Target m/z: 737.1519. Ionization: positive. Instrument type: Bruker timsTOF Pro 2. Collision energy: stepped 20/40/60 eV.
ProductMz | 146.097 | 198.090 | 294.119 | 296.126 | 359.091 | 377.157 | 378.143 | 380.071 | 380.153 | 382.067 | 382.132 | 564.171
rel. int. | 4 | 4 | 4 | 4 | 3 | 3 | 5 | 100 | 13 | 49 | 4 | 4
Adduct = [2M+Na]+
Neutral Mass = 357.0802
Formula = C16H20ClNO4S
Smiles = O=C(O)C1CC2CCCCC2N1S(=O)(=O)Cc1ccccc1Cl
